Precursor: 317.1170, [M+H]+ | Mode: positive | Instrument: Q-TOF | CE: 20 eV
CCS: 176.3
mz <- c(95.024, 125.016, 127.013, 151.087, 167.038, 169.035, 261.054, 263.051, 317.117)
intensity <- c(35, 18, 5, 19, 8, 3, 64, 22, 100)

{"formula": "C16H17ClN4O", "precursor_ion": "C16H18ClN4O+", "fragments": "261.054 C12H10ClN4O+; 167.038 C8H8ClN2+; 125.016 C7H6Cl+", "diagnostic_ions": "125.016 = chlorobenzyl", "smiles": "CC(C)(C)n1cc(-c2nc(Cc3ccccc3Cl)no2)cn1"}
